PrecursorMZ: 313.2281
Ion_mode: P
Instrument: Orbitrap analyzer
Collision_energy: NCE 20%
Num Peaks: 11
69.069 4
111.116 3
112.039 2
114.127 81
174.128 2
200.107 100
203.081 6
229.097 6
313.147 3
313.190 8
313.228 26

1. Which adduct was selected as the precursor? [M+H]+
2. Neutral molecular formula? C20H28N2O
3. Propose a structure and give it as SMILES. CCc1ccc2[nH]c(C)c(CN3CCCCC3CC)c(=O)c2c1
